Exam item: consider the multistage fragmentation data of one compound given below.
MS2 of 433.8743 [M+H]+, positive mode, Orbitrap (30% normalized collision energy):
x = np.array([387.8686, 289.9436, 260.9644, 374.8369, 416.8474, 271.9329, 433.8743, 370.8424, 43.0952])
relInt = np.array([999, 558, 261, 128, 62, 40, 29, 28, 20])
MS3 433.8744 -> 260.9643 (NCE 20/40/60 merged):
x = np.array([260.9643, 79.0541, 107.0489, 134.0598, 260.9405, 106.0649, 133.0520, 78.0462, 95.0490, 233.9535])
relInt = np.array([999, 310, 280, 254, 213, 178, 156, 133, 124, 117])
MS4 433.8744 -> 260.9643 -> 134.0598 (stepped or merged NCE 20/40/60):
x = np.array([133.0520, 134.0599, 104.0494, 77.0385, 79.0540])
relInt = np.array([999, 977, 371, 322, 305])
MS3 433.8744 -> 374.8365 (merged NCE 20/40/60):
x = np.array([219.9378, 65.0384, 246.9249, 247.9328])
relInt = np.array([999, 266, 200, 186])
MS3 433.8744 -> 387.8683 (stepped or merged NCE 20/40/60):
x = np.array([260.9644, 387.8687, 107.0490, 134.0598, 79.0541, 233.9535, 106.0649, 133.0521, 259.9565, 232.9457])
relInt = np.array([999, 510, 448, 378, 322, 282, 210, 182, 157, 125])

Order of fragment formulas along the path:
C9H10I2NO3+ -(CH2IO2)-> C8H8INO+ -(I)-> C8H8NO+
C9H10I2NO3+ -(C2H5NO)-> C7H5I2O2+
C9H10I2NO3+ -(CH2O2)-> C8H8I2NO+
{"formula": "C9H9I2NO3", "class": "Organic acids and derivatives / Carboxylic acids and derivatives", "np_class": "Amino acids and Peptides / Small peptides / Aminoacids", "name": "3,5-Diiodo-L-tyrosine", "smiles": "NC(Cc1cc(I)c(O)c(I)c1)C(=O)O"}
